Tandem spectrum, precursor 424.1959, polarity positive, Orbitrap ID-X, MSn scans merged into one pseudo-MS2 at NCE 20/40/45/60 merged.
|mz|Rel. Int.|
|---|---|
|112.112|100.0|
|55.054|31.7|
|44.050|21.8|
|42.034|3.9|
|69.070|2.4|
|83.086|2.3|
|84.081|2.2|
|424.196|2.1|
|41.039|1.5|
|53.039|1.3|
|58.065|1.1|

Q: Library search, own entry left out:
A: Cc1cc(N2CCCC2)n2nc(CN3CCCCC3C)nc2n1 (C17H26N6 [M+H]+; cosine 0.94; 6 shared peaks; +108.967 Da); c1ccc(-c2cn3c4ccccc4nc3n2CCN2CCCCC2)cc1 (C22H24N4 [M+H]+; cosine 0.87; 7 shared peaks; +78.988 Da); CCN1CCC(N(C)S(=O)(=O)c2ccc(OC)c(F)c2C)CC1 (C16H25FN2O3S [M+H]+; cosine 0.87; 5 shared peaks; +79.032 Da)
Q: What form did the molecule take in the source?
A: [M+H]+
Q: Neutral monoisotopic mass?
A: 423.1882
Q: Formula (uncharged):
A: C20H24F3N5O2
Q: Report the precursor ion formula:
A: C20H25F3N5O2+
Q: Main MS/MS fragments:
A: 112.112 C7H14N+; 55.054 C4H7+; 44.050 C2H6N+
Q: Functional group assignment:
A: amide; tertiary amine; benzene ring; piperidine; pyrazole; aryl fluoride
Q: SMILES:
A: C(C(=O)Nc1ccc(F)c(NC(=O)c2cnn(C)c2C(F)F)c1)N1CCCCC1C
